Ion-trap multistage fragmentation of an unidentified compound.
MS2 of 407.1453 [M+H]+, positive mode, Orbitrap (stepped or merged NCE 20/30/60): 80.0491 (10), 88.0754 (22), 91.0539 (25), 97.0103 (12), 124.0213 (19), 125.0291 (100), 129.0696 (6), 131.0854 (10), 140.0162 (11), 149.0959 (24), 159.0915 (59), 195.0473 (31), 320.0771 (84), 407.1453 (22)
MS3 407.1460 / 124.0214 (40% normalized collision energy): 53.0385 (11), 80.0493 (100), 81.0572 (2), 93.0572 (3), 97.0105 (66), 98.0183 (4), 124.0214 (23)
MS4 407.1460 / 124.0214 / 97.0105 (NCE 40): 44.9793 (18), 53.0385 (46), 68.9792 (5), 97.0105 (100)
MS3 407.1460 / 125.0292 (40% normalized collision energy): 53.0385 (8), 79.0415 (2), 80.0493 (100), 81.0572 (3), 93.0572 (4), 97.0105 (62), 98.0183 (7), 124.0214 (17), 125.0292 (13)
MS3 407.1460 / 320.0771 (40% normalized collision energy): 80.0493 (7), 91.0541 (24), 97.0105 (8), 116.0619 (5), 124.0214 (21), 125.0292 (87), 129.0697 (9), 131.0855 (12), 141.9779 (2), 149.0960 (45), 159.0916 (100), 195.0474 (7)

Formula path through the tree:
C20H27N2O3S2+, minus C14H21NO3S gives C6H6NS+, minus CHN gives C5H5S+
C20H27N2O3S2+, minus C14H20NO3S gives C6H7NS+
C20H27N2O3S2+, minus C4H9NO gives C16H18NO2S2+
1. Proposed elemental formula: C20H26N2O3S2
2. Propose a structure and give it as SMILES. O=S(=O)(NCC(c1cccs1)N1CCOCC1)c1ccc2c(c1)CCCC2
